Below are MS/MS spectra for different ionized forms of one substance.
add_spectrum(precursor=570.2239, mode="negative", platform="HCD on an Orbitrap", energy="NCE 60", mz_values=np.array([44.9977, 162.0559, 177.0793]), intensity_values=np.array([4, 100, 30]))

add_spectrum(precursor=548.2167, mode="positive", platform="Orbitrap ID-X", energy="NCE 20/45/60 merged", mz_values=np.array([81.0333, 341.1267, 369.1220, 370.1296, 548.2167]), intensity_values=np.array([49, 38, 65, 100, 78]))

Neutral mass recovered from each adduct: 525.2257 from 570.2239 as [M+HCOO]-; 525.2275 from 548.2167 as [M+Na]+.
- Anyone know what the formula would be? C31H31N3O5
- Formula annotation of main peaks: from the [M+HCOO]- precursor, 177.0793 C10H11NO2-, 162.0559 C9H8NO2-
- Which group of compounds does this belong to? Benzodiazines
- Output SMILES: COc1ccc(C2Nc3ccccc3C(=O)N2Cc2ccco2)cc1COc1c(C)cc(NC(C)=O)cc1C
